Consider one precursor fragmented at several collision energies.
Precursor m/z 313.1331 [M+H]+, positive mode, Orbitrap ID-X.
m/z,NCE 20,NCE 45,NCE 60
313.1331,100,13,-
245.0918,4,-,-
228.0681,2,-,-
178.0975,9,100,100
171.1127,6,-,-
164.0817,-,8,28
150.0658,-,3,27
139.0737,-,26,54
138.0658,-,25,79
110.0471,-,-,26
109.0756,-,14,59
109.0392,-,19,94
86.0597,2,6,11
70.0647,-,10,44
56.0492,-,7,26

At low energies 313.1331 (C13H21N4O3S+) dominates the spectrum; 178.0975 (C9H12N3O+) does so at high energies.
1. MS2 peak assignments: 178.0975 C9H12N3O+, 164.0817 C8H10N3O+, 150.0658 C7H8N3O+, 139.0737 C6H9N3O+, 138.0658 C6H8N3O+, 110.0471 C5H6N2O+, 109.0392 C5H5N2O+, 70.0647 C4H8N+
2. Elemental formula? C13H20N4O3S
3. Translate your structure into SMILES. N1(c2nccc(OC)n2)CCC(N(C)S(=O)(=O)C2CC2)C1
